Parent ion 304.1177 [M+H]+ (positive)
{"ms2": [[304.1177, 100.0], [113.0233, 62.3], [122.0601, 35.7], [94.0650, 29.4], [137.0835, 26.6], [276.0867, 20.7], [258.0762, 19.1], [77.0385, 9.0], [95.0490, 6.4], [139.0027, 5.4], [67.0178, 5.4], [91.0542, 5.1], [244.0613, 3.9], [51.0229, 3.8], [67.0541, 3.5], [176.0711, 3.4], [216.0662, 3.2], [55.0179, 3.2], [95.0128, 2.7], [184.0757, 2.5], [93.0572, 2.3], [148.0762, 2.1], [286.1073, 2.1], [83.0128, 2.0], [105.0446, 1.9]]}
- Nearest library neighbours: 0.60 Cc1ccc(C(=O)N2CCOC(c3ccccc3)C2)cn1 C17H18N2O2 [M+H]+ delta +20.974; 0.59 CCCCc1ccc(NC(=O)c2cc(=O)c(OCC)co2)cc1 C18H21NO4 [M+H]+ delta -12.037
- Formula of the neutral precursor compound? C16H17NO5
- Which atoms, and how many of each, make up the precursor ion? C16H18NO5+
- Product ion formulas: 276.0867 C14H14NO5+, 137.0835 C8H11NO+, 122.0601 C7H8NO+, 113.0233 C5H5O3+, 94.0650 C6H8N+
- Can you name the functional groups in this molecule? amide; methoxy; benzene ring
- What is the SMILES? CCOc1coc(C(=O)Nc2cc(C)ccc2OC)cc1=O
- Instrument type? Orbitrap ID-X, MSn scans merged into one pseudo-MS2
- Which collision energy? NCE 20/40/45/60 merged
